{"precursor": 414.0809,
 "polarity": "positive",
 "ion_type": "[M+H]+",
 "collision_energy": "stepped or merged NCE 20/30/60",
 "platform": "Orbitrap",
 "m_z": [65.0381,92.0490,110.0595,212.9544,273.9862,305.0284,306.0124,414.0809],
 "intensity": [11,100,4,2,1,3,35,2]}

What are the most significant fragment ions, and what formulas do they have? 306.0124 C14H13BrNO2+; 110.0595 C6H8NO+; 92.0490 C6H6N+
What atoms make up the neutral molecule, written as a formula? C20H20BrN3O2
Functional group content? methoxy, secondary amine, benzene ring, pyridine, aryl bromide
Structure, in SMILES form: COc1cc(CNCc2ccccn2)cc(Br)c1OCc1cccnc1
